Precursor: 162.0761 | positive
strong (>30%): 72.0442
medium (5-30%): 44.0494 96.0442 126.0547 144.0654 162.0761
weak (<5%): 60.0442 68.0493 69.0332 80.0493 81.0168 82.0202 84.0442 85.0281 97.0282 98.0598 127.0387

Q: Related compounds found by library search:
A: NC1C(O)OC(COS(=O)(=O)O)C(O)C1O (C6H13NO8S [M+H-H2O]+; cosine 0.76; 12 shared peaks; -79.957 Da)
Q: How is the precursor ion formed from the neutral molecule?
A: [M+H-H2O]+
Q: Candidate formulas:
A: C6H13NO5 (+0.1 ppm), C7H17NS2 (-4.8 ppm)
Q: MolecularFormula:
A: C6H13NO5
Q: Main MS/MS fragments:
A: 144.0654 C6H10NO3+; 126.0547 C6H8NO2+; 96.0442 C5H6NO+; 72.0442 C3H6NO+; 44.0494 C2H6N+
Q: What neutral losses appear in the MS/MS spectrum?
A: H2O (water) to 144.0654; H4O2 (two waters) to 126.0547
Q: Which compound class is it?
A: Carbohydrates and carbohydrate conjugates
Q: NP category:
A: Carbohydrates > Aminosugars and aminoglycosides > Aminosugars
Q: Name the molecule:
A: D-Galactosamine
Q: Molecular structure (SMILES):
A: NC1C(O)OC(CO)C(O)C1O
Q: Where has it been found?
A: Escherichia coli
Q: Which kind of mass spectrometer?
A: Orbitrap ID-X
Q: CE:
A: 15% (normalized)
